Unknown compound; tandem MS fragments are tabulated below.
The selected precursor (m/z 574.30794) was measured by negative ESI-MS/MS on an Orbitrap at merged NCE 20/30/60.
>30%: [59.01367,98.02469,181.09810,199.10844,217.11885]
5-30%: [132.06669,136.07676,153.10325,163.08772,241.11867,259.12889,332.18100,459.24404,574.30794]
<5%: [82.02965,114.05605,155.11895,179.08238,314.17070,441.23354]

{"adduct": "[M-H]-", "neutral_mass": "575.3166", "precursor_ion": "C25H44N5O10-", "fragments": "217.11885 C9H17N2O4-, 181.09810 C9H13N2O2-, 98.02469 C4H4NO2-", "diagnostic_ions": "59.01367 = acetate or sugar cross-ring ion", "formula": "C25H45N5O10", "rdbe": "6", "class": "Fatty Acyls / Fatty amides", "groups": "carboxylic acid, amide", "smiles": "C(=O)(CCC(=O)N(O)CCCCCNC(=O)CCC(=O)N(O)CCCCC(=O)O)NCCCCCN(O)C(C)=O", "name": "MFO-1"}
